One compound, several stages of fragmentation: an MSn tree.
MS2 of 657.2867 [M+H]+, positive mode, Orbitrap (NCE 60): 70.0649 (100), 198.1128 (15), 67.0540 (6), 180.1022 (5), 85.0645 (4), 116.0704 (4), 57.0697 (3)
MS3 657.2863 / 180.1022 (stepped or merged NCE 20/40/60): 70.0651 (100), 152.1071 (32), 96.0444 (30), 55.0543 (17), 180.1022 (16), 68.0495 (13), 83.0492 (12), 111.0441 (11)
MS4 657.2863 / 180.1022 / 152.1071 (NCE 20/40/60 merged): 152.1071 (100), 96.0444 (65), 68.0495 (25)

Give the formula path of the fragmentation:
C30H45N2O14+, minus C20H31NO12 gives C10H14NO2+, minus CO gives C9H14NO+
Formula: C30H44N2O14
Smiles: O=C(OCOC(=O)C1CCCN1C(=O)CCCCC(=O)N1CCCC1C(=O)OCOC(=O)OC1CCOCC1)OC1CCOCC1
Name: amyloid P-IN-1
